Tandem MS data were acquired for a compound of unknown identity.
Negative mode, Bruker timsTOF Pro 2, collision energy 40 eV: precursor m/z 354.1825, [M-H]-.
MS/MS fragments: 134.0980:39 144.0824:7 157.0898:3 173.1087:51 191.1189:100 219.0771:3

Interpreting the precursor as [M-H]- gives M = 354.1825 + 1.0073, i.e. 355.1898 Da.
Formula: C20H25N3O3, +0.5 ppm, RDBE 10 (one of 43 candidates at 10 ppm).
What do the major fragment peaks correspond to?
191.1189 C11H15N2O-, loss of C9H9NO2
173.1087 C11H13N2-, loss of C9H11NO3
144.0824 C10H10N-, loss of C10H14N2O3
134.0980 C9H12N-, loss of C11H12N2O3
Taken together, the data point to 2-({[(3-methoxyphenyl)methyl]carbamoyl}amino)-N-(2,4,6-trimethylphenyl)acetamide (C20H25N3O3; COc1cccc(CNC(=O)NCC(=O)Nc2c(C)cc(C)cc2C)c1).
